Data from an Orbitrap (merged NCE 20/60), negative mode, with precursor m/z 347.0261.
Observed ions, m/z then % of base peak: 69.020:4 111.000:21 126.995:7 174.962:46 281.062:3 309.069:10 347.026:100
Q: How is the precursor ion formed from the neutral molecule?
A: [M-H]-
Q: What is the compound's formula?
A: C16H13ClN2O3S
Q: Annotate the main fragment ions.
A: 174.962 C6H4ClO2S-, 111.000 C6H4Cl-
Q: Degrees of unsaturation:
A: 11
Q: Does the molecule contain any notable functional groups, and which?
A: sulfone, benzene ring, aryl chloride
Q: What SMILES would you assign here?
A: Cc1ccccc1-c1noc(CS(=O)(=O)c2ccc(Cl)cc2)n1
